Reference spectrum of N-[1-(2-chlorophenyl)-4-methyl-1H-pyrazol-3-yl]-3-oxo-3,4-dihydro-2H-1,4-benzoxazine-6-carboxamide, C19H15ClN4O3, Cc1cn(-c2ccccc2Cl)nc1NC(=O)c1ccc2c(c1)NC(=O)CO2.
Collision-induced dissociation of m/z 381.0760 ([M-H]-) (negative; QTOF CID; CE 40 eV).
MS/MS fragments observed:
-----
118.030 / 999 <C7H4NO->
120.046 / 872 <C7H6NO->
93.034 / 777 <C6H5O->
213.061 / 451
354.061 / 445
254.047 / 41
-----
